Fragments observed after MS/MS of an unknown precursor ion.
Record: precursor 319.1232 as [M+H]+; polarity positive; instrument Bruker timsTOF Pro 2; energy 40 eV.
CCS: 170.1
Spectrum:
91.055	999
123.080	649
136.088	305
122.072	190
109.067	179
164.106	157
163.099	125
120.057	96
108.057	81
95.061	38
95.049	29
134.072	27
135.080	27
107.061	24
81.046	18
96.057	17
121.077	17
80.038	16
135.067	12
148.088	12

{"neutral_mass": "318.1150", "precursor_ion": "C15H19N4O2S+", "fragments": "163.099 C8H11N4+; 136.088 C7H10N3+; 122.072 C6H8N3+; 120.057 C6H6N3+; 91.055 C7H7+", "diagnostic_ions": "91.055 = benzyl/tropylium", "formula": "C15H18N4O2S", "rdbe": "9", "groups": "aniline nitrogen, sulfonamide, benzene ring, piperazine", "smiles": "O=S(=O)(Cc1ccccc1)N1CCN(c2cnccn2)CC1", "name": "2-(4-phenylmethanesulfonylpiperazin-1-yl)pyrazine"}
